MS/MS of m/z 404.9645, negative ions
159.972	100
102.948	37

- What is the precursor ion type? [M+Cl]-
- Exact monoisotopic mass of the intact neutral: 369.9946
- Candidate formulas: C14H4ClFN8S (-0.3 ppm), C8H12Cl2N8OS2 (-0.4 ppm), C9H15ClF3N2O2PS2 (-0.6 ppm), C15H12Cl2N2O3S (+1.4 ppm); 92 CHNOPSFCl formulas within 5 ppm
- Write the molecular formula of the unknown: C15H12Cl2N2O3S
- Ring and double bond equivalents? 10
- Please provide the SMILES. O=C(NCC1CN(c2ccc(Cl)c(Cl)c2)C(=O)O1)c1cccs1
- Instrument: Orbitrap ID-X
- Which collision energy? NCE 60%
